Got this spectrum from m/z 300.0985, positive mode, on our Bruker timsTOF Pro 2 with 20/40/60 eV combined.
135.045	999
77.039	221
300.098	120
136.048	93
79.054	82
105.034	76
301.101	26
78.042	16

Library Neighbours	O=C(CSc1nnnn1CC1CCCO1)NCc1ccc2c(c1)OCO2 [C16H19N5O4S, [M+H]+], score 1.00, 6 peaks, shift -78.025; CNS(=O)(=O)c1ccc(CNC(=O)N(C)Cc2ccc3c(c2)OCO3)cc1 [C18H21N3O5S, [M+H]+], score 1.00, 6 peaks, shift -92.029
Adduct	[M+H]+
Candidate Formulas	C15H13N3O4 (+2.1 ppm), C13H15F2N3OS (+2.8 ppm), C12H20ClF2NOS (-3.3 ppm), C16H14FN3S (+6.6 ppm), C11H19ClFNO5 (-7.9 ppm); 39 CHNOPSFCl formulas within 10 ppm
Formula	C15H13N3O4
Name	N-[(1,3-dioxaindan-4-yl)methyl]-5-(2-methylfuran-3-yl)-1,3,4-oxadiazol-2-amine
Smiles	Cc1occc1-c1nnc(NCc2cccc3c2OCO3)o1
